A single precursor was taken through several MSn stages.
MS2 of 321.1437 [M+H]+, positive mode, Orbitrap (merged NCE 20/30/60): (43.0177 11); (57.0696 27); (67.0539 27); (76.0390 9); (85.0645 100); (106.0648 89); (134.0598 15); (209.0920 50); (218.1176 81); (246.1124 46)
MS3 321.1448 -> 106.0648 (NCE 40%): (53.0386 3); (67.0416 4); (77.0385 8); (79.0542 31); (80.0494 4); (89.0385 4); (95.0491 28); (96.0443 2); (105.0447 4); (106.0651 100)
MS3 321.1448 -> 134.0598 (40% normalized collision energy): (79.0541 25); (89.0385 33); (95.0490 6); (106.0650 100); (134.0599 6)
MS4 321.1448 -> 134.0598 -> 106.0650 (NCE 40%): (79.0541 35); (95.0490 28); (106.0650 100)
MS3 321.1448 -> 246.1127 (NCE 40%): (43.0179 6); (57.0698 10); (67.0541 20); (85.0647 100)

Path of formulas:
C16H21N2O5+ -(C9H13NO5)-> C7H8N+
C16H21N2O5+ -(C8H13NO4)-> C8H8NO+ -(CO)-> C7H8N+
C16H21N2O5+ -(C2H5NO2)-> C14H16NO3+
- Empirical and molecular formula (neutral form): C16H20N2O5
- Top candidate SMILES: O=C(O)CNC(=O)Cc1ccc(NC(=O)C2CCCCO2)cc1
